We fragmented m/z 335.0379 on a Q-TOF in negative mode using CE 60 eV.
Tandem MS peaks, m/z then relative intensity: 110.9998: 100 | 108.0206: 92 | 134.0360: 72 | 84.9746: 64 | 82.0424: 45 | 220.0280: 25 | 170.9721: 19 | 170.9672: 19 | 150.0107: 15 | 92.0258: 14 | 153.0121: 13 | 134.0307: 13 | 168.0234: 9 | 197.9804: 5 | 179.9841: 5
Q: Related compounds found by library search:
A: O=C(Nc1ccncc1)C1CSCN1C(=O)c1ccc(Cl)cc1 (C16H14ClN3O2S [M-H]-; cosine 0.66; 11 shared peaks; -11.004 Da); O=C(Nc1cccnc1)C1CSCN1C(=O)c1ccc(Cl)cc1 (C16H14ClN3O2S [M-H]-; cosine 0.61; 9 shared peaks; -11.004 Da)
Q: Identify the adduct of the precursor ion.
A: [M-H]-
Q: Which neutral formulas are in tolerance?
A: C14H13ClN4O2S (+1.2 ppm), C8H17FN2O7S2 (-2.8 ppm), C9H13ClF4N4OS (+5.1 ppm), C15H11F2N2O3P (-7.0 ppm); 120 CHNOPSFCl formulas within 10 ppm
Q: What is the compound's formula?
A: C14H13ClN4O2S
Q: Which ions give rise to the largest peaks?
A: 153.0121 C6H5N2OS-, 150.0107 C8H5ClN-, 134.0360 C6H4N3O-, 110.9998 C6H4Cl-, 108.0206 C4H2N3O-, 92.0258 C4H2N3-, 84.9746 C3HOS-, 82.0424 C3H4N3-
Q: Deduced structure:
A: c1cc(C(=O)N2CSCC2C(=O)Nc2cn[nH]c2)ccc1Cl
